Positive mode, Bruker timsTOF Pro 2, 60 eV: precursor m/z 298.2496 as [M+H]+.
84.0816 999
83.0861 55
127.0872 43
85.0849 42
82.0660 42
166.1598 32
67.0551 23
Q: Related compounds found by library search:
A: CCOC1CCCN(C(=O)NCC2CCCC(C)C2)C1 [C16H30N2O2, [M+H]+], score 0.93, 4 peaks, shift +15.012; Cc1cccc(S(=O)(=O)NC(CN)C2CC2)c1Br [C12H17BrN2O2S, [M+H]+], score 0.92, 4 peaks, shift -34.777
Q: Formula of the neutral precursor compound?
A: C16H31N3O2
Q: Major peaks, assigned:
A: 166.1598 C11H20N+; 127.0872 C6H11N2O+; 84.0816 C5H10N+; 83.0861 C6H11+; 82.0660 C5H8N+
Q: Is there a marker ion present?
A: 84.0816 = tetrahydropyridinium (piperidine type)
Q: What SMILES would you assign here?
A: C1CCCC(N2CCCC(NC(=O)NC(CC)CO)C2)C1
Q: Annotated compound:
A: 1-(1-cyclohexylpiperidin-3-yl)-3-[(2S)-1-hydroxybutan-2-yl]urea
